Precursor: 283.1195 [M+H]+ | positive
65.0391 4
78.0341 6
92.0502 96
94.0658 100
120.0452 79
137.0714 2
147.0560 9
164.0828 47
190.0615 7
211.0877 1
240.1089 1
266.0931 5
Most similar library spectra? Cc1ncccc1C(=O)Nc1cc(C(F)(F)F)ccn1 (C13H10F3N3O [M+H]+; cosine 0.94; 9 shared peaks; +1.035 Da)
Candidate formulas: C15H14N4O2 (+1.9 ppm), C7H15F5N4O2 (+2.5 ppm), C10H14F4N4O (+6.6 ppm); 25 CHNOPSFCl formulas within 10 ppm
Which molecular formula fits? C15H14N4O2
Q: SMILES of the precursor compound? n1cnc2oc(C)c(C)c2c1NC(=O)c1cccnc1C
Which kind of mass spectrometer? Bruker timsTOF Pro 2
Energy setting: 40 eV
CCS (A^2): 166.6
